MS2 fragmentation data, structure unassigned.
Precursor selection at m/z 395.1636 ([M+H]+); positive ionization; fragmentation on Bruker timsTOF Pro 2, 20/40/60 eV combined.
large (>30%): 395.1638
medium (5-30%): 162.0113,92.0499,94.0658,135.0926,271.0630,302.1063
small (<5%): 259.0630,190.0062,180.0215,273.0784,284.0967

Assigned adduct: [M+H]+. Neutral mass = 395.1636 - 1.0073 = 394.1563 Da.
Taking C22H23ClN4O from the 129 candidates at 10 ppm (+0.7 ppm error, RDBE 13).
Key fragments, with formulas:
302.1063 C16H17ClN3O+, loss of C6H7N
271.0630 C15H12ClN2O+, loss of C7H12N2
259.0630 C14H12ClN2O+, loss of C8H12N2
190.0062 C10H5ClNO+, loss of C12H19N3
162.0113 C9H5ClN+, loss of C13H19N3O
94.0658 C6H8N+, loss of C16H16ClN3O
92.0499 C6H6N+, loss of C16H18ClN3O
Structural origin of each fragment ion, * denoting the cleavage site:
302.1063 *N(C)CC1CCN(C(=O)c2ccc3ccc(Cl)cc3n2)C1
271.0630 *CC1CCN(C(=O)c2ccc3ccc(Cl)cc3n2)C1
259.0630 *C1CCN(C(=O)c2ccc3ccc(Cl)cc3n2)C1
190.0062 *C(=O)c1ccc2ccc(Cl)cc2n1
Best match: CN(Cc1cccnc1)CC1CCN(C(=O)c2ccc3ccc(Cl)cc3n2)C1 [C22H23ClN4O]
